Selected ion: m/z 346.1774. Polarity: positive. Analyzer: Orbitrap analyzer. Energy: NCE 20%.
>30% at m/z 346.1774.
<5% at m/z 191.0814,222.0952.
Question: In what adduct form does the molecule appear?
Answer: [M+H]+
Question: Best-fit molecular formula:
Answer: C19H19N7
